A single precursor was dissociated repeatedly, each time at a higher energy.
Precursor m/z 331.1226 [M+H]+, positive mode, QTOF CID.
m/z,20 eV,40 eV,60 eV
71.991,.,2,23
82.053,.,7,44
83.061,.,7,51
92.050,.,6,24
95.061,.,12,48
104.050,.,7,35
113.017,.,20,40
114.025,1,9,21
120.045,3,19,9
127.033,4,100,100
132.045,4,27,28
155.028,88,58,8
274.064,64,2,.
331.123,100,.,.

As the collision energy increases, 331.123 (C16H19N4O2S+) gives way to 127.033 (C5H7N2S+) as the dominant ion.
Peak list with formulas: 274.064 C13H12N3O2S+; 155.028 C6H7N2OS+; 132.045 C8H6NO+; 127.033 C5H7N2S+; 120.045 C7H6NO+; 114.025 C4H6N2S+; 113.017 C4H5N2S+; 104.050 C7H6N+. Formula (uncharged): C16H18N4O2S. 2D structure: Cn1ccnc1SCC(=O)Nc1cccc(C(=O)NC2CC2)c1. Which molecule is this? N-cyclopropyl-3-{2-[(1-methyl-1H-imidazol-2-yl)sulfanyl]acetamido}benzamide.
